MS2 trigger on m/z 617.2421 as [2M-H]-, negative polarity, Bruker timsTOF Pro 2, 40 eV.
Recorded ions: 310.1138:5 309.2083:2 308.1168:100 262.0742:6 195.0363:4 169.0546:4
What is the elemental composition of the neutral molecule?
C15H20ClN3O2
Can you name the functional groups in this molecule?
amide, lactam, aniline nitrogen, benzene ring, aryl chloride
Canonical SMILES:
c1(NCC)ccc(Cl)cc1NC(=O)C1CCCCC(=O)N1
